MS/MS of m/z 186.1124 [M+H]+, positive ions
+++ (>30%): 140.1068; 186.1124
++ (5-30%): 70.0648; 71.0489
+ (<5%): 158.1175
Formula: C9H15NO3
Neutral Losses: CO (carbon monoxide) to 158.1175, CH2O2 (formic acid (or H2O + CO)) to 140.1068
Smiles: O=C(O)C1NCCC1C1CCCO1
Name: 3-(Oxolan-2-yl)pyrrolidine-2-carboxylic acid
Instrument: Orbitrap ID-X
Collision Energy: 20% (normalized)
